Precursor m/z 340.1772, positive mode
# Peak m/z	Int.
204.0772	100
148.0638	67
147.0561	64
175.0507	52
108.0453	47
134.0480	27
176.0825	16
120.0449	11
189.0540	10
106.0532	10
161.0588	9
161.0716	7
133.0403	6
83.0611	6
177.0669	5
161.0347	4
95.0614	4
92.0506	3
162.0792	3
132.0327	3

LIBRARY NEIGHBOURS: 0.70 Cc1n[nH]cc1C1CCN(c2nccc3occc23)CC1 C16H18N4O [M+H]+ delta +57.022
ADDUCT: [M+H]+
CANDIDATE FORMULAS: C15H30FNO2S2 (-0.8 ppm), C18H21N5O2 (+1.2 ppm), C15H22FN5O3 (-2.2 ppm), C14H27ClFN3O3 (-7.6 ppm); 33 CHNOPSFCl formulas within 10 ppm
FORMULA: C18H21N5O2
FRAGMENTS: 204.0772 C10H10N3O2+, 189.0540 C9H7N3O2+, 176.0825 C9H10N3O+, 175.0507 C9H7N2O2+, 161.0716 C9H9N2O+, 147.0561 C8H7N2O+, 108.0453 C6H6NO+, 106.0532 C6H6N2+
SMILES: COc1ccn2c(C(=O)N3CCC(n4ccc(C)n4)CC3)cnc2c1
NAME: 1-{7-methoxyimidazo[1,2-a]pyridine-3-carbonyl}-4-(3-methyl-1H-pyrazol-1-yl)piperidine
INSTRUMENT: Bruker timsTOF Pro 2
COLLISION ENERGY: 60 eV
CCS: 183.4
